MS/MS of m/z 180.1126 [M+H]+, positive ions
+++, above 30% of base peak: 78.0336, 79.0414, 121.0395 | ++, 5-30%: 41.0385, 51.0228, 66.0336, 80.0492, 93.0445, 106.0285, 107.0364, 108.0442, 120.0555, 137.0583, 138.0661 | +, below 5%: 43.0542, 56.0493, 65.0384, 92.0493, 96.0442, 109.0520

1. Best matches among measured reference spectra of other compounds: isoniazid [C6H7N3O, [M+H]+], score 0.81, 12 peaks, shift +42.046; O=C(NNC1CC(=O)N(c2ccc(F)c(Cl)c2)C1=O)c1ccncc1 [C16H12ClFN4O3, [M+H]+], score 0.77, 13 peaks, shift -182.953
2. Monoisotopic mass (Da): 179.1059
3. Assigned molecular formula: C9H13N3O
4. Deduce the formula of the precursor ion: C9H14N3O+
5. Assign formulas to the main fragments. 121.0395 C6H5N2O+, 93.0445 C5H5N2+, 80.0492 C5H6N+, 79.0414 C5H5N+, 78.0336 C5H4N+
6. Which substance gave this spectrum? iproniazid
7. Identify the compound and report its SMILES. CC(C)NNC(=O)c1ccncc1
8. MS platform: Orbitrap ID-X
9. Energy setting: 60% (normalized)
